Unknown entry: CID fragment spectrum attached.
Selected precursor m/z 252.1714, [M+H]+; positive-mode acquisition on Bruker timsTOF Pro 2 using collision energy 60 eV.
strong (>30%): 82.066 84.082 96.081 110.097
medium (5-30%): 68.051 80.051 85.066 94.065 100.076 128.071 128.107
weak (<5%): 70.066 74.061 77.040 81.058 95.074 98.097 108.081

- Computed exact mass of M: 251.1634
- Identify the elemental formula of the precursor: C13H22N3O2+
- Product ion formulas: 128.107 C7H14NO+; 110.097 C7H12N+; 100.076 C5H10NO+; 96.081 C6H10N+; 84.082 C5H10N+; 82.066 C5H8N+; 80.051 C5H6N+; 68.051 C4H6N+
- Give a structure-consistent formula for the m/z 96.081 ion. C6H10N+
- From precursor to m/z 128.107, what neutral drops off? C6H8N2O
- Which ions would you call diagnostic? 84.082 = tetrahydropyridinium (piperidine type)
- Proposed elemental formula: C13H21N3O2
- IHD? 5
- What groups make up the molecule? carboxylic acid, tertiary amine, piperidine, pyrazole
- Connectivity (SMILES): C(C)(C(=O)O)N1CCCC(n2nc(C)cc2C)C1
